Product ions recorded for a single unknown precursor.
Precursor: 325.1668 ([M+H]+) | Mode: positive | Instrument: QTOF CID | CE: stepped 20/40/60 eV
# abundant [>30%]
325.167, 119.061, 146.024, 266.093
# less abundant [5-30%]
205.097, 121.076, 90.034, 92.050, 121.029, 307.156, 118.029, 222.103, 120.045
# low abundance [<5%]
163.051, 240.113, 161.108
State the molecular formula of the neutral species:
C18H20N4O2
Molecular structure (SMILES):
CCCNC(=O)c1ccc(NC(=O)c2ccnc(C3CC3)n2)cc1
